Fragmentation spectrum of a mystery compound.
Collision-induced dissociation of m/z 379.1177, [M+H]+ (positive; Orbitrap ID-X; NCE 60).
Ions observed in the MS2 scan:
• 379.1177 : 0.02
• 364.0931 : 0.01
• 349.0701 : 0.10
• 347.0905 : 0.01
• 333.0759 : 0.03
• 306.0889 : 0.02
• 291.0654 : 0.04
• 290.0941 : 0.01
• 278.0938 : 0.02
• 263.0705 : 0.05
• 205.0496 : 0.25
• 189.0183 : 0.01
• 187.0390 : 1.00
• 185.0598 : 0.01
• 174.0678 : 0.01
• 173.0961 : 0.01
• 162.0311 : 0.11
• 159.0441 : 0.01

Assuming [M+H]+, subtracting the adduct gives 379.1177 - 1.0073 = 378.1104 Da for the neutral.
Only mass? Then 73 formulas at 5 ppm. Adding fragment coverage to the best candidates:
C22H18O6 +0.2 ppm, 98%
C20H20F2O3S +0.8 ppm, 96%
C15H18N6O4S -1.6 ppm, 92%
C10H18F4N6O3S +1.9 ppm, 96%
C17H19ClN4O4 +2.5 ppm, 97%
Candidate C22H18O6 preferred (+0.2 ppm, RDBE 14); candidates such as C17H19ClN4O4 achieve the same coverage only with more heteroatom kinds.
Going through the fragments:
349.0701 C20H13O6+, loss of C2H6
333.0759 C20H13O5+, loss of C2H6O
291.0654 C18H11O4+, loss of C4H8O2
263.0705 C17H11O3+, loss of C5H8O3
187.0390 C11H7O3+, loss of C11H12O3
162.0311 C9H6O3+, loss of C13H13O3
Predicted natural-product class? Shikimates and Phenylpropanoids > Isoflavonoids
Record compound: Jamaicin [C22H18O6] COc1cc2c(cc1-c1coc3c4c(ccc3c1=O)OC(C)(C)C=C4)OCO2
